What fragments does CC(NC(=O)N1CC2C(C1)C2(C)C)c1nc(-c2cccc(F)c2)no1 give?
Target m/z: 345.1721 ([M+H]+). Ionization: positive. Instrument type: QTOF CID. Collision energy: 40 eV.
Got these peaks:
(95.0863,1.00) = C7H11+
(138.0921,0.49)
(163.0309,0.46) = C8H4FN2O+
(69.0345,0.29)
(96.0453,0.28)
(81.0713,0.21) = C6H9+
(93.0707,0.20)
(81.0344,0.19)
(109.0656,0.18)
(96.0814,0.15) = C6H10N+
(110.0970,0.13) = C7H12N+
(121.0653,0.11) = C8H9O+
